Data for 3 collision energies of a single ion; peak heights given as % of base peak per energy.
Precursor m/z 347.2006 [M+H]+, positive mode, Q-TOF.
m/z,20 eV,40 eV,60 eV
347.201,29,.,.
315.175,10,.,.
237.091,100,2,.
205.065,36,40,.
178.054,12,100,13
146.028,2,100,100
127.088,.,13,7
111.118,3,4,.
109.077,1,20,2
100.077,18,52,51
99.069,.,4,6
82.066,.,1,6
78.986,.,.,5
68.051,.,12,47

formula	C16H30N2O4S
smiles	COC1CC(C(=O)N(C)C(C)C2CCCCC2)N(S(C)(=O)=O)C1
